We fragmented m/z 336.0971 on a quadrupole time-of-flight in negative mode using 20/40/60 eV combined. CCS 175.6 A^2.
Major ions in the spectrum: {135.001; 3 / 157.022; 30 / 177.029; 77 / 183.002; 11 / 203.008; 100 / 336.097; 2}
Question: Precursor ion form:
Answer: [M-H]-
Question: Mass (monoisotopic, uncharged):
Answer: 337.1038
Question: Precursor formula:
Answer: C16H13F3N3O2-
Question: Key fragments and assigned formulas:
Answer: 203.008 C7H2F3N2O2-; 177.029 C6H4F3N2O-; 157.022 C6H3F2N2O-
Question: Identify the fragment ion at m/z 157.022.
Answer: C6H3F2N2O-
Question: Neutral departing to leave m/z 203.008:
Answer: C9H11N
Question: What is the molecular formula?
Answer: C16H14F3N3O2
Question: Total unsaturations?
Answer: 10
Question: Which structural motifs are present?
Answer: urea, benzene ring, pyridine, trifluoromethyl
Question: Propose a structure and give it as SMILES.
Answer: c1cccc2c1C(CNC(=O)Nc1cc(C(F)(F)F)c[nH]c1=O)C2
